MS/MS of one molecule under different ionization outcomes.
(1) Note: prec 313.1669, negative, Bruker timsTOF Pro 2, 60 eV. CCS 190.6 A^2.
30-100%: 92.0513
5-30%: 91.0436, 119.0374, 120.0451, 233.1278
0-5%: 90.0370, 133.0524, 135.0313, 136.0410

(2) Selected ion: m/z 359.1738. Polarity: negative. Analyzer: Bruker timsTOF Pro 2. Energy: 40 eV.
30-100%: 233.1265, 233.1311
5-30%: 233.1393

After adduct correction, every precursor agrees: 314.1742 from 313.1669 as [M-H]-, 314.1756 from 359.1738 as [M+HCOO]-.
formula: C17H22N4O2
fragments: from the [M-H]- precursor, 233.1278 C13H17N2O2-; 120.0451 C7H6NO-; 92.0513 C6H6N-; 91.0436 C6H5N-
smiles: CC1CN(C(=O)c2ccc(NCc3cc[nH]n3)cc2)CC(C)O1
name: 4-(2,6-dimethylmorpholine-4-carbonyl)-N-[(1H-pyrazol-3-yl)methyl]aniline
